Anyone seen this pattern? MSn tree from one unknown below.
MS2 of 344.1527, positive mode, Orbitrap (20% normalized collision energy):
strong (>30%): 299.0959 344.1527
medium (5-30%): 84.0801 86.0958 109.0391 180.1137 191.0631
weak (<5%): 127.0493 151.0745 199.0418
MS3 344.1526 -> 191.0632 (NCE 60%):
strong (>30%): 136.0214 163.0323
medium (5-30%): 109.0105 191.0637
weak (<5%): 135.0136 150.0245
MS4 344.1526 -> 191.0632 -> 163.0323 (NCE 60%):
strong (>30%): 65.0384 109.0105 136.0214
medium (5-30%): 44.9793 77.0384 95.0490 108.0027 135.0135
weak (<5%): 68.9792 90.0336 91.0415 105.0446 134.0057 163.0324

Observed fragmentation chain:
C17H22N5OS+ -(C7H11N3O)-> C10H11N2S+ -(C2H4)-> C8H7N2S+
Adduct: [M+H]+
Proposed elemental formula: C17H21N5OS
Deduced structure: CN(C)CCCN(C(=O)c1ccn(C)n1)c1nc2ccccc2s1
